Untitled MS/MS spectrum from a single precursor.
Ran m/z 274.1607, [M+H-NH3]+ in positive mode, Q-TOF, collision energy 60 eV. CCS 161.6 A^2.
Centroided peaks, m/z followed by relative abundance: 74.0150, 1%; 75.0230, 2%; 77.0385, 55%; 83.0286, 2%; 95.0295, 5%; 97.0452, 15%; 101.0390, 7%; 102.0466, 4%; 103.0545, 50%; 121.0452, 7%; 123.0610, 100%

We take [M+H-NH3]+, so the intact neutral weighs 274.1607 + 16.0193 = 290.1800 Da.
Accurate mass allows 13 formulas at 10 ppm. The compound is C17H23FN2O (+1.8 ppm, 7 rings plus double bonds).
The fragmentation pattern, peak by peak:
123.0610 C8H8F+, loss of C9H13NO
121.0452 C8H6F+, loss of C9H15NO
103.0545 C8H7+, loss of C9H14FNO
101.0390 C8H5+, loss of C9H16FNO
97.0452 C6H6F+, loss of C11H15NO
95.0295 C6H4F+, loss of C11H17NO
77.0385 C6H5+, loss of C11H16FNO; phenyl
Answer: C17H23FN2O, Cc1cc(F)ccc1CN(C)C(=O)C1CC2CC(N)C2C1
